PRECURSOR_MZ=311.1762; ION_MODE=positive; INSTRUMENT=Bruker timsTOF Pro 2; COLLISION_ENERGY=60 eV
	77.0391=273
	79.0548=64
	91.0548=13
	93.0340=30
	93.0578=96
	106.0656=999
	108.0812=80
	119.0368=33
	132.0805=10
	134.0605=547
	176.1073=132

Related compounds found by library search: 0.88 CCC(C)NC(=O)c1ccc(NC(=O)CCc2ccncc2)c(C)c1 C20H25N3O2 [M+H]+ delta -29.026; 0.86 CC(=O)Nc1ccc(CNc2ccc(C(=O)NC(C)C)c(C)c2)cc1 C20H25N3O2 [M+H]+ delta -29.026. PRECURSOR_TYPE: [M+H]+. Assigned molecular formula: C19H22N2O2. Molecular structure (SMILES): c1cccc(N(C)C(=O)CCCC(=O)N(C)c2ccccc2)c1. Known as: N,N'-dimethyl-N,N'-diphenylpentanediamide.
